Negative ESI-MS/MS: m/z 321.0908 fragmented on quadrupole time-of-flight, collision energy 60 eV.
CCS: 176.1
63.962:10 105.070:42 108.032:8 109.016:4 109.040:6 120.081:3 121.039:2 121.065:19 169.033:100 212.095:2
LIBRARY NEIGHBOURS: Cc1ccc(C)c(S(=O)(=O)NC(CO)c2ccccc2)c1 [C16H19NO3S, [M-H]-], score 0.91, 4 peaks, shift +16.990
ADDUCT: [M-H]-
FORMULA: C15H18N2O4S
FRAGMENTS: 169.033 C8H9O2S-, 109.040 C5H5N2O-, 105.070 C8H9-, 63.962 O2S-
GROUPS: alcohol; sulfonamide; benzene ring; pyridine
NAME: N-[1-(2-hydroxyethyl)-6-oxo-1,6-dihydropyridin-3-yl]-3,4-dimethylbenzene-1-sulfonamide
SMILES: Cc1ccc(S(=O)(=O)Nc2ccc(=O)n(CCO)c2)cc1C
